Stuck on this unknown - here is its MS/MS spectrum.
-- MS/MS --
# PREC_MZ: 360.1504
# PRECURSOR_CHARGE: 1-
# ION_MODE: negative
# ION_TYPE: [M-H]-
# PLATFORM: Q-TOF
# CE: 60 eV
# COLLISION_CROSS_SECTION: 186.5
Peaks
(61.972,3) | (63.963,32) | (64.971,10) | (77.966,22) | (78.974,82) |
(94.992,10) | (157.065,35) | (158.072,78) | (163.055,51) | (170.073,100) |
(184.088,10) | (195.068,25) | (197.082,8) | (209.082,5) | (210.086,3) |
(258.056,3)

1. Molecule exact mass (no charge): 361.1572
2. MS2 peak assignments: 170.073 C10H8N3-; 158.072 C9H8N3-; 78.974 HNO2S-
3. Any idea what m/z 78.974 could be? HNO2S-
4. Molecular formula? C17H23N5O2S
5. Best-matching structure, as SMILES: O=S(=O)(NC1CCc2nnc(-c3ccccc3)n2C1)N1CCCCC1
